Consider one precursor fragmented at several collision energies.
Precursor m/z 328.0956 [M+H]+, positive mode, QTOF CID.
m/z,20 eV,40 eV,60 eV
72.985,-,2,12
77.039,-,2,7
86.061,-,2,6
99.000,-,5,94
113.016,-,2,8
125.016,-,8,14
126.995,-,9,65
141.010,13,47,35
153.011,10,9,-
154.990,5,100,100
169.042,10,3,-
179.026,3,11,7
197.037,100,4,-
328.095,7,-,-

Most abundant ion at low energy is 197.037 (C10H10ClO2+); at high energy it is 154.990 (C7H4ClO2+).
{"formula": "C15H18ClNO5", "smiles": "CCCOc1ccc(Cl)cc1C(=O)N1CCOC(C(=O)O)C1"}
